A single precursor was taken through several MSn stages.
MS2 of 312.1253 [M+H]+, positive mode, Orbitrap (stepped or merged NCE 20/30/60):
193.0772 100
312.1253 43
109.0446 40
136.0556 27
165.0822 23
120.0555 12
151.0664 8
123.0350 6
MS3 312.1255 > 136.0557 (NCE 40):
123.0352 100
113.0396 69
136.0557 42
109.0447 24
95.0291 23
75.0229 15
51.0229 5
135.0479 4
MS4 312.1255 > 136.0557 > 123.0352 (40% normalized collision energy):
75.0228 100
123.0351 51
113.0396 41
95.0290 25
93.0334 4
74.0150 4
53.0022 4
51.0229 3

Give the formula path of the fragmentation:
C16H15FN5O+ -(C8H8N4O)-> C8H7FN+
{"formula": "C16H14FN5O", "smiles": "CC(=NNC(=O)Cn1nc2ccccc2n1)c1ccc(F)cc1"}
